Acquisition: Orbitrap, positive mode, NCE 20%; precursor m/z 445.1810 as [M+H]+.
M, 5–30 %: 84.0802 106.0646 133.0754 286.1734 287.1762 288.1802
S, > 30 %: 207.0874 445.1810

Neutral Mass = 444.1735
Formula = C25H30Cl2N2O
Fragments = 84.0802 C5H10N+
Smiles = OC(c1cc(C23CC4CC(CC(C4)C2)C3)nc2c(Cl)cc(Cl)cc12)C1CCCCN1
